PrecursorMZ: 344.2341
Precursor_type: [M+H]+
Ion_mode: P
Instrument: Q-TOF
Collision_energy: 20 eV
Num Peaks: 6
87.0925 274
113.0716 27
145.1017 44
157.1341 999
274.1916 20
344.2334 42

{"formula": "C20H29N3O2", "smiles": "CC(C)C(=O)N1CCN(C(=O)NC2CC(C)(c3ccccc3)C2)CC1"}
